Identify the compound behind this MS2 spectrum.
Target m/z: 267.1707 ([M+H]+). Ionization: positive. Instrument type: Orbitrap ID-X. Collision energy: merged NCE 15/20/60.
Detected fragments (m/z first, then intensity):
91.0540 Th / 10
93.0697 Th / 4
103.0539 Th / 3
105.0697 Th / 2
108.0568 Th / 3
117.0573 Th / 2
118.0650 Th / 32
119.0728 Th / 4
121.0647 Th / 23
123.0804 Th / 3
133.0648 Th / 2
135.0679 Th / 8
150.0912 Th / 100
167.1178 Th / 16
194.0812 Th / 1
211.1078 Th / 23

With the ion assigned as [M+H]+, the free molecule has mass 267.1707 - 1.0073 = 266.1634.
Within 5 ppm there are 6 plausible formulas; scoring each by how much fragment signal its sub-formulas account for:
C7H22N8OS -1.1 ppm, 10%
C14H22N2O3 +1.4 ppm, 100%
C12H24F2N2S +2.2 ppm, 10%
C12H27O4P -4.8 ppm, 0%
m/z 150.0912 is explained by C14H22N2O3 as C9H12NO+; no subformula of C7H22N8OS matches it.
Fragments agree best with C14H22N2O3, which has 5 rings plus double bonds and a +1.4 ppm error.
Explained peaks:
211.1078 C10H15N2O3+, loss of butene (C4H8)
167.1178 C9H15N2O+, loss of C5H8O2 (Boc group as isobutene + CO2)
150.0912 C9H12NO+, loss of C5H11NO2
121.0647 C8H9O+, loss of C6H14N2O2
118.0650 C8H8N+, loss of C6H15NO3
Which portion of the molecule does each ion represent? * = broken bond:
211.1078 *OC(=O)NC(CN)c1ccccc1OC
167.1178 *NC(CN)c1ccccc1OC
150.0912 *C(CN)c1ccccc1OC
121.0647 *C(*)c1ccccc1OC
The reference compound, C(C)(C)(C)OC(=O)NC(CN)c1ccccc1OC, has the formula C14H22N2O3.
